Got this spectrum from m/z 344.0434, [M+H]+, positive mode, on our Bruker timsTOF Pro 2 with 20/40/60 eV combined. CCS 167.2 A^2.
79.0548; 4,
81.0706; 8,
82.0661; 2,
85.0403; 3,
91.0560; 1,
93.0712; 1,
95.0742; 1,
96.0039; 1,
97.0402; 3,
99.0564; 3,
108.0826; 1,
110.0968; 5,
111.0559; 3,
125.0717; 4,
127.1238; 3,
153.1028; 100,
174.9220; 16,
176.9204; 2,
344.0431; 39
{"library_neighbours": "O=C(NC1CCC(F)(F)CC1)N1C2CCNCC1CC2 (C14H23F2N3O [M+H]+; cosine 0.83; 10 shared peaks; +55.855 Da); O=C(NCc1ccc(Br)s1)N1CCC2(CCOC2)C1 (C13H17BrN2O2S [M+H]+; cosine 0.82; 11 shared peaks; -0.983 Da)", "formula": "C13H18BrN3OS", "smiles": "N(Cc1ccsc1Br)C(=O)N1CCC2CCC(C1)N2"}
